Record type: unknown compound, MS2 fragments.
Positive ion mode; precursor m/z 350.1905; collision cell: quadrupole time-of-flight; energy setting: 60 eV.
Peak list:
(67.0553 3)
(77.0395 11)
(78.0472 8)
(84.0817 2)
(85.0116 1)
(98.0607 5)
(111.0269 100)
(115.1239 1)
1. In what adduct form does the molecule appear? [M+H]+
2. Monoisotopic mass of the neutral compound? 349.1824
3. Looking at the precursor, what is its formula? C18H28N3O2S+
4. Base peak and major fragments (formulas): 111.0269 C6H7S+, 98.0607 C5H8NO+, 78.0472 C6H6+, 77.0395 C6H5+
5. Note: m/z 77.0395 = C6H5+
6. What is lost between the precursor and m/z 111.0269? C12H21N3O2
7. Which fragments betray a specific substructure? 84.0817 = tetrahydropyridinium (piperidine type)
8. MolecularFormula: C18H27N3O2S
9. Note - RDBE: 7
10. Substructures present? amide, lactam, tertiary amine, pyrrolidine, thiophene
11. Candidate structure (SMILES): s1c(C)ccc1CN1CCC(CN(C)C(=O)C2CCCC(=O)N2)C1
